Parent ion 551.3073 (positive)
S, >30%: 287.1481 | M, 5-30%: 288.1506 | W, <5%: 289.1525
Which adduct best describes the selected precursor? [2M+Na]+
Molecular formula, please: C13H20N4O2
Formula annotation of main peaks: 287.1481 C13H20N4NaO2+
Instrument: Bruker timsTOF Pro 2
Which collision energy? 40 eV
Collision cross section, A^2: 239.0
